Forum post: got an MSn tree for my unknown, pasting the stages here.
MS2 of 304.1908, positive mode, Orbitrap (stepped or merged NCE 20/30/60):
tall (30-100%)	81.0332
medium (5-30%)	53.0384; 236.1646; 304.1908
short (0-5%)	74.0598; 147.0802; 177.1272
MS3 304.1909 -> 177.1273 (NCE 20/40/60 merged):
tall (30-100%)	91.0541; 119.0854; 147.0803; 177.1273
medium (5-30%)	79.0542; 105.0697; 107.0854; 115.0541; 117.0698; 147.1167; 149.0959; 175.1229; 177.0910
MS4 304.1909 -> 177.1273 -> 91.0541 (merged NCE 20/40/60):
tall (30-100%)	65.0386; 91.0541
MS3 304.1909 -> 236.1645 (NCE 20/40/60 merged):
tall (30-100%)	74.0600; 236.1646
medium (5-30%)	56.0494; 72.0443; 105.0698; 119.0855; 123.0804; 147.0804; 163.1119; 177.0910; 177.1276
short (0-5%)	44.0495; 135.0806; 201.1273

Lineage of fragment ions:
C18H26NO3+ -(C6H9NO2)-> C12H17O+ -(C5H10O)-> C7H7+
C18H26NO3+ -(C4H4O)-> C14H22NO2+
Question: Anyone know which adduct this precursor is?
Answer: [M+H]+
Question: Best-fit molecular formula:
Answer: C18H25NO3
Question: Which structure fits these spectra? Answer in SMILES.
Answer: Cc1ccc(C(C)C)c(OCC(O)CNCc2ccco2)c1
